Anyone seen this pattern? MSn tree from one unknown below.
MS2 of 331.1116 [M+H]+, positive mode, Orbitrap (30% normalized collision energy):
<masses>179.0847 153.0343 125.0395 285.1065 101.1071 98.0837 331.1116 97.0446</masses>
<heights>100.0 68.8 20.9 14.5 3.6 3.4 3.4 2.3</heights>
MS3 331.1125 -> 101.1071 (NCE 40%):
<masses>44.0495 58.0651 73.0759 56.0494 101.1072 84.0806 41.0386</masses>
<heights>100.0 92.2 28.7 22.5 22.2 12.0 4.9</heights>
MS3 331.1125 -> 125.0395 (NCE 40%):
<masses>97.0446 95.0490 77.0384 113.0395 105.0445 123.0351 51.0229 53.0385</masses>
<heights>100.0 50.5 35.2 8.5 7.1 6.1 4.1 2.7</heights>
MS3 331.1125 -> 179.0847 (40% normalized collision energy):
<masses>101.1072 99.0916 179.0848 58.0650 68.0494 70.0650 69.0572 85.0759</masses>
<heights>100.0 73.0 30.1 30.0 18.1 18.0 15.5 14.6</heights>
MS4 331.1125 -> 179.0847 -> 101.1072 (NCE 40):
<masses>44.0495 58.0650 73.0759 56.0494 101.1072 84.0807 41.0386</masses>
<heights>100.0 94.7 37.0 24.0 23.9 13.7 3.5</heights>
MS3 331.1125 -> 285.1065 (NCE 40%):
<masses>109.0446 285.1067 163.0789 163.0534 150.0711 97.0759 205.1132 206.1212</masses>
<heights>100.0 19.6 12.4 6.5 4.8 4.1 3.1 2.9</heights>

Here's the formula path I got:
C14H20FN2O4S+ -(C9H7FO4S)-> C5H13N2+
C14H20FN2O4S+ -(C7H14N2O3S)-> C7H6FO+
C14H20FN2O4S+ -(C8H5FO2)-> C6H15N2O2S+ -(CH2O2S)-> C5H13N2+
C14H20FN2O4S+ -(CH2O2)-> C13H18FN2O2S+
FORMULA: C14H19FN2O4S
SMILES: C1CCN(C(C(=O)O)c2ccc(F)cc2)CCN1S(C)(=O)=O
